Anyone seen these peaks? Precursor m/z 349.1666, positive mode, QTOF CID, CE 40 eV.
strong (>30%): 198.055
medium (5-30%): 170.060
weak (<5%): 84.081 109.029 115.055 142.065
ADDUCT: [M+H]+
FORMULA: C20H20N4O2
SMILES: O=C(c1cccnc1Oc1ccccc1)N1CCCC(n2cccn2)C1
